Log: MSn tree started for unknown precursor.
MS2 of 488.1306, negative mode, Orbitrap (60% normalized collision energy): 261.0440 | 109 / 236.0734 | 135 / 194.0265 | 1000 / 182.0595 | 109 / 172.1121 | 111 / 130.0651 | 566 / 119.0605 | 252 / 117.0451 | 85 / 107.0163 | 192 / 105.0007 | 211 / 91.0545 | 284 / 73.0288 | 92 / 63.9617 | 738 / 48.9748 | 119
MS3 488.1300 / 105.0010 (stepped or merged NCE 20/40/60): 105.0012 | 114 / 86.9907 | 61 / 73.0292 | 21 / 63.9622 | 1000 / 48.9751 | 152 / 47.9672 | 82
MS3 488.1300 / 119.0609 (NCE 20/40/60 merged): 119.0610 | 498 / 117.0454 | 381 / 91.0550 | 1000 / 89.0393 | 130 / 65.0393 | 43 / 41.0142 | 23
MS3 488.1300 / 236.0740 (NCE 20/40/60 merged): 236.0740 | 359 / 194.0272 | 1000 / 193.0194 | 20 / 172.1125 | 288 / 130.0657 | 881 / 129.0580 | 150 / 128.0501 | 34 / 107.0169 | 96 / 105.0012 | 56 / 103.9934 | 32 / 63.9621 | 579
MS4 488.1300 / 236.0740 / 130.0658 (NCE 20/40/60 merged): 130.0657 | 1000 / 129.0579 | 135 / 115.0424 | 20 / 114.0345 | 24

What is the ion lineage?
C23H26N3O5S2-, minus C20H21N3O3S gives C3H5O2S-
C23H26N3O5S2-, minus C16H19NO5S2 gives C7H7N2-
C23H26N3O5S2-, minus C11H12N2O3S gives C12H14NO2S-
1. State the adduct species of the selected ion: [M-H]-
2. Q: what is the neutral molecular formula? C23H27N3O5S2
3. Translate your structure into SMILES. CCCS(=O)(=O)c1c(S(=O)(=O)CCC)c2c(C)cccn2c1C(=O)NN=Cc1ccccc1
